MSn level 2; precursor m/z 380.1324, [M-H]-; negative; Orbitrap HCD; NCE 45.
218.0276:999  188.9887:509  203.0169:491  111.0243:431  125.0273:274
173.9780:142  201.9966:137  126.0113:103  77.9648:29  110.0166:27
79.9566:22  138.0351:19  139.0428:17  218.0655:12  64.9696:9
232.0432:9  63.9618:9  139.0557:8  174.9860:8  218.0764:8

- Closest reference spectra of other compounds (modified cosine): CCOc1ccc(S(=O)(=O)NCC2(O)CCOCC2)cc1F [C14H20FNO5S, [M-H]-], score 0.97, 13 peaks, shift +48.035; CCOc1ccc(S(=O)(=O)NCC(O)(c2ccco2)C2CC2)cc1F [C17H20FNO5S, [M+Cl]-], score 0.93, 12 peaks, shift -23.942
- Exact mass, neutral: 381.1410
- Candidate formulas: C14H19N7O6 (0.0 ppm), C17H23F4NO2S (+2.9 ppm), C19H24FNO4S (-3.5 ppm); 48 CHNOPSFCl formulas within 5 ppm
- Composition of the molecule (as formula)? C19H24FNO4S
- Annotated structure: CCOc1ccc(S(=O)(=O)NCC(C)(O)CCc2ccccc2)cc1F
